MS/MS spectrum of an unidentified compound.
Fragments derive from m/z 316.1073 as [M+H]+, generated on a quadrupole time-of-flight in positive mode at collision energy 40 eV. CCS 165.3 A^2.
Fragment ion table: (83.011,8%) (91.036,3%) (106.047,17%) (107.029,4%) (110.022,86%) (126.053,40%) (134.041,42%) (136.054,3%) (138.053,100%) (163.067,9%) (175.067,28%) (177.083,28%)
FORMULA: C14H13F4N3O
SMILES: N#Cc1ccc(F)cc1CN1CCN(CC(F)(F)F)C(=O)C1
